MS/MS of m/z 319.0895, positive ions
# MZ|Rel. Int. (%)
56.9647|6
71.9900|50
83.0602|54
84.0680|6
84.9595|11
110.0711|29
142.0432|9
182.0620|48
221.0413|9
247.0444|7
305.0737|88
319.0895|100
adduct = [M+H]+
formula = C11H18N4O3S2
fragments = 305.0737 C10H17N4O3S2+, 182.0620 C7H10N4S+, 142.0432 C5H8N3S+, 83.0602 C4H7N2+, 71.9900 C2H2NS+
smiles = C1CN(c2nc(COC)ns2)CCN1S(=O)(=O)C1CC1
instrument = Orbitrap ID-X, MSn scans merged into one pseudo-MS2
collision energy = merged NCE 20/30/40/60
